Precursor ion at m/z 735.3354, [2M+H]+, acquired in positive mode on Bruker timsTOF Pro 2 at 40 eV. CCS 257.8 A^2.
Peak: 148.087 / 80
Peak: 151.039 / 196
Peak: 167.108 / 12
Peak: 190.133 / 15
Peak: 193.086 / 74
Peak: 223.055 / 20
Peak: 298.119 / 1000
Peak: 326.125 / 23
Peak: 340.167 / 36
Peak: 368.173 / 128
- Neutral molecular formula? C19H21N5O3
- Precursor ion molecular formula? C38H43N10O6+
- What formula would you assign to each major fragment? 368.173 C19H22N5O3+; 193.086 C11H13O3+; 151.039 C8H7O3+
- What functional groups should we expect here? amide; methoxy; benzene ring
- Which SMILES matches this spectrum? COc1ccc(C(=O)Nc2cc(-n3cnnn3)ccc2C)c(OC(C)C)c1
- What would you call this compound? 4-methoxy-N-[2-methyl-5-(1H-1,2,3,4-tetrazol-1-yl)phenyl]-2-(propan-2-yloxy)benzamide
